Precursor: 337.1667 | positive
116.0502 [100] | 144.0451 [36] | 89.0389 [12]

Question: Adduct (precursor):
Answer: [M+H]+
Question: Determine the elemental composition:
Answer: C19H20N4O2
Question: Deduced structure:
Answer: O=C(NCc1cccc(N2CCOCC2)n1)c1ccc2cc[nH]c2c1
Question: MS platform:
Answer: Bruker timsTOF Pro 2
Question: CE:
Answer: 60 eV
Question: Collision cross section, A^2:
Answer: 183.4
